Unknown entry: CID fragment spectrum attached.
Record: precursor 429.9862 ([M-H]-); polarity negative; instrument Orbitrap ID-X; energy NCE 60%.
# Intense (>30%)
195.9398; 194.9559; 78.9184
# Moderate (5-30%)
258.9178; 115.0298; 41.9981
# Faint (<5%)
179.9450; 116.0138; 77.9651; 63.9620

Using [M-H]-, the arithmetic 429.9862 + 1.0073 gives 430.9935 Da for M.
Allowing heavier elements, C18H14BrN3O3S fits at -1.0 ppm (RDBE 13).
The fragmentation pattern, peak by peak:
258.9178 C7H4BrN2O2S-, loss of C11H9NO
179.9450 C7H3BrN-, loss of C11H10N2O3S
78.9184 Br-, loss of C18H13N3O3S; bromide
41.9981 CNO-, loss of C17H13BrN2O2S; cyanate
Suggested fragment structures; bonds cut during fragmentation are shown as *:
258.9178 *NS(=O)(=O)c1cc(Br)cc(C#N)c1
179.9450 *c1cc(Br)cc(C#N)c1
Solution: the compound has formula C18H14BrN3O3S and SMILES Cc1cccc2c(CC(=O)NS(=O)(=O)c3cc(Br)cc(C#N)c3)c[nH]c12.
